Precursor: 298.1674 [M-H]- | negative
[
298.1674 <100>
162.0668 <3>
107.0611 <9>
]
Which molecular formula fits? C16H21N5O. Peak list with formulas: 162.0668 C8H8N3O-; 107.0611 C6H7N2-. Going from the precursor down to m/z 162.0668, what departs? C8H12N2. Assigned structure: CCCc1nccnc1NC(=O)c1cc(C2CC2)nn1CC. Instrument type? Orbitrap ID-X. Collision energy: NCE 20.
